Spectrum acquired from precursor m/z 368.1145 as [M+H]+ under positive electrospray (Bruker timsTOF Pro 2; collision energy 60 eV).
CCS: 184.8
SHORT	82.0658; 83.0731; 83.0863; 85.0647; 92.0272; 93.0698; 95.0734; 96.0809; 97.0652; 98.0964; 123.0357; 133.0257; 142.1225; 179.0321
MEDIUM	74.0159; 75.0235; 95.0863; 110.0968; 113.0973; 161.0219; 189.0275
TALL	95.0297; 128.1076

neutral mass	367.1065
precursor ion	C15H21F3NO4S+
fragments	161.0219 C7H4F3O+, 128.1076 C7H14NO+, 113.0973 C7H13O+, 110.0968 C7H12N+, 97.0652 C6H9O+, 95.0863 C7H11+, 83.0863 C6H11+
formula	C15H20F3NO4S
rdbe	5
groups	sulfonamide, benzene ring, trifluoromethyl
smiles	FC(F)(F)Oc1cccc(S(=O)(=O)N(C)CCC2CCOCC2)c1
name	N-methyl-N-[2-(oxan-4-yl)ethyl]-3-(trifluoromethoxy)benzene-1-sulfonamide
